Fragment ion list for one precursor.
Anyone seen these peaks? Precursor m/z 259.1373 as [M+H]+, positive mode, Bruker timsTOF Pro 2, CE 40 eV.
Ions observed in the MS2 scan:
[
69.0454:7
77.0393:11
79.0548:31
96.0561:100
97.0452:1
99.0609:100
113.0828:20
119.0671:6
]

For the [M+H]+ case the neutral comes to 259.1373 - 1.0073 = 258.1300 Da.
10 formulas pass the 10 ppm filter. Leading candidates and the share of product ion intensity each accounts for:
C11H16F2N4O +3.1 ppm, 100%
C11H19FN4S -5.5 ppm, 98%
C14H15FN4 +7.5 ppm, 98%
Fragment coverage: C11H16F2N4O equals C14H15FN4. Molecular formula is C11H16F2N4O (+3.1 ppm, RDBE 5).
MS2 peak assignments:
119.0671 C6H9F2+, loss of C5H8N4O
113.0828 C4H9N4+, loss of C7H8F2O
99.0609 C6H8F+, loss of C5H9FN4O
96.0561 C4H6N3+, loss of C7H11F2NO
79.0548 C6H7+, loss of C5H10F2N4O
Substructure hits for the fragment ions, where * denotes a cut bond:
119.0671 *C1CCC(F)(F)CC1
113.0828 *NCc1ncn(C)n1
96.0561 *Cc1ncn(C)n1
The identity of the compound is Cn1cnc(CNC(=O)C2CCC(F)(F)CC2)n1, formula C11H16F2N4O.
